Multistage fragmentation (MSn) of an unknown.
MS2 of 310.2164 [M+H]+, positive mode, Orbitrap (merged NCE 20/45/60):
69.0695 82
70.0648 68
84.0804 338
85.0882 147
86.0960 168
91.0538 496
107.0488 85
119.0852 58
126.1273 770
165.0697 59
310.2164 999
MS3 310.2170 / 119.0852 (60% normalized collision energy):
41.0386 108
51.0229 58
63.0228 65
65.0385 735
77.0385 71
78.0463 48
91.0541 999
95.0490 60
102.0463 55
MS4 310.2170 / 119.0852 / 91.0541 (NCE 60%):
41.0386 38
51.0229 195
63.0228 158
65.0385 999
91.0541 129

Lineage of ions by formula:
C21H28NO+, minus C12H17NO gives C9H11+, minus C2H4 gives C7H7+
Q: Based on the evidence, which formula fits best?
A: C21H27NO
Q: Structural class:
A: Benzenoids > Benzene and substituted derivatives > Diphenylmethanes
Q: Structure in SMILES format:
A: CC(COc1ccccc1Cc1ccccc1)N1CCCCC1
Q: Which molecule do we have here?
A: Benproperine
